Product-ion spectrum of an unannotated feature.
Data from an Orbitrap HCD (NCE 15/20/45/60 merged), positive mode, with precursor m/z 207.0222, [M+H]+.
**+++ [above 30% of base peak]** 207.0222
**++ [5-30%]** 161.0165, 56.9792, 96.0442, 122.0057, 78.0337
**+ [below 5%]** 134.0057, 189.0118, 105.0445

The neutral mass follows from [M+H]+ as 207.0222 - 1.0073 = 206.0149 Da.
Even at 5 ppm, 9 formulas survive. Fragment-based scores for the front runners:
C9H6N2O2S -0.4 ppm, 100%
C8H8ClFO3 +1.6 ppm, 25%
C7H8FO4P +2.4 ppm, 25%
C8H8ClFO3 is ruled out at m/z 78.0337, a fragment that C9H6N2O2S explains as C5H4N+.
The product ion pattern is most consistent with C9H6N2O2S (mass error -0.4 ppm, RDBE 8).
Annotated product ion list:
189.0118 C9H5N2OS+, loss of water (H2O)
161.0165 C8H5N2S+, loss of formic acid (or H2O + CO) (CH2O2)
78.0337 C5H4N+, loss of C4H3NO2S
Interpreted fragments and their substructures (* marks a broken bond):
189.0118 *C(=O)c1csc(-c2ccccn2)n1
161.0165 *c1csc(-c2ccccn2)n1
78.0337 *c1ccccn1
Match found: C9H6N2O2S / O=C(O)c1csc(-c2ccccn2)n1
